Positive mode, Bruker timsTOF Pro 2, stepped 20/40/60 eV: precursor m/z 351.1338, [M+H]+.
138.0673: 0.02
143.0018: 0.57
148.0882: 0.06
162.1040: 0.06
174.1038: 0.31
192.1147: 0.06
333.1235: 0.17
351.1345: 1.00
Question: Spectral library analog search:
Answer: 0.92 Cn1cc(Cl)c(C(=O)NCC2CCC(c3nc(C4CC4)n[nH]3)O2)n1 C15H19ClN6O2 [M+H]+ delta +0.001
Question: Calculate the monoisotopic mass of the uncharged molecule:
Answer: 350.1258
Question: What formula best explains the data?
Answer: C15H19ClN6O2
Question: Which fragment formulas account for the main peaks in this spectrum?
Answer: 333.1235 C15H18ClN6O+; 143.0018 C5H4ClN2O+
Question: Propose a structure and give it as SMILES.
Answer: Cn1ncc(Cl)c1C(=O)NCC1CCC(c2nc(C3CC3)n[nH]2)O1
